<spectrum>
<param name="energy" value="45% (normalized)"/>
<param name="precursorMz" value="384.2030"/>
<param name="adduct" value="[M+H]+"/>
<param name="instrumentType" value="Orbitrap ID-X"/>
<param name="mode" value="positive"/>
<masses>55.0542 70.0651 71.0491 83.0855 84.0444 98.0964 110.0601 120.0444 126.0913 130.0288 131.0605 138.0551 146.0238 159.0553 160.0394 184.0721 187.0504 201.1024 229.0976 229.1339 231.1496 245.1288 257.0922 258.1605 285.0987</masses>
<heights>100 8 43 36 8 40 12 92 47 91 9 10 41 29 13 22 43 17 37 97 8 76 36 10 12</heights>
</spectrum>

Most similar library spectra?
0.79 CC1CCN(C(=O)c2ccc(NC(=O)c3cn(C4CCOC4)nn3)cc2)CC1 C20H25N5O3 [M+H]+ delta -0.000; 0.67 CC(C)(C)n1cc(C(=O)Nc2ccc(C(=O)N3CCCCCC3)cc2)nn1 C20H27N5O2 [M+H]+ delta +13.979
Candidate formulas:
C20H25N5O3 (0.0 ppm), C20H33NO2S2 (+1.2 ppm), C17H26FN5O4 (-3.0 ppm); 26 CHNOPSFCl formulas within 5 ppm
Deduce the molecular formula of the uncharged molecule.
C20H25N5O3
Give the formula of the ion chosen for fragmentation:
C20H26N5O3+
Peak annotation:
245.1288 C14H17N2O2+; 229.1339 C14H17N2O+; 130.0288 C8H4NO+; 120.0444 C7H6NO+; 55.0542 C4H7+
Elucidated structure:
O=C(Nc1ccc(C(=O)N2CCCCCC2)cc1)c1cn(C2CCOC2)nn1
